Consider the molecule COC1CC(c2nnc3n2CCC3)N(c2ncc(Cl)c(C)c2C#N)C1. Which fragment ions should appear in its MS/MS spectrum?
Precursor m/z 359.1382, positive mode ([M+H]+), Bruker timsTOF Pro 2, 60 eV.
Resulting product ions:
MZ: 218.0486; 183.0797; 191.0379; 156.0688; 110.0721; 182.0723; 176.0143; 155.0615
I: 999; 306; 266; 146; 113; 84; 70; 67
label: C11H9ClN3+; -; C10H8ClN2+; -; C5H8N3+; -; -; -
